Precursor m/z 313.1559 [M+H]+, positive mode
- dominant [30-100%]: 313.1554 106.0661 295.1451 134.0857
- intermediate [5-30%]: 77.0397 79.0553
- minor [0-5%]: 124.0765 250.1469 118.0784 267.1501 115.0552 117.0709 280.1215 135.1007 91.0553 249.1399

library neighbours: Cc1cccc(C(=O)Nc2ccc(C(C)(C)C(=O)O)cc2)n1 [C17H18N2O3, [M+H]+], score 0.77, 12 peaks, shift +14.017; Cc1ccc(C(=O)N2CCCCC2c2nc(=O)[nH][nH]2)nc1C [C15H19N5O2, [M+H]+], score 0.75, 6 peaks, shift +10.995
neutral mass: 312.1474
candidate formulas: C18H20N2O3 (+3.9 ppm), C13H20F4N2O2 (+8.1 ppm), C13H29ClN2S2 (+8.2 ppm), C23H20O (-8.9 ppm); 37 CHNOPSFCl formulas within 10 ppm
formula: C18H20N2O3
fragments: 295.1451 C18H19N2O2+, 106.0661 C7H8N+, 79.0553 C6H7+, 77.0397 C6H5+
rdbe: 10
smiles: C(C)(C)(C(=O)O)c1ccc(NC(=O)c2cc(C)cc(C)n2)cc1
instrument: Bruker timsTOF Pro 2
collision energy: stepped 20/40/60 eV
ccs: 184.6
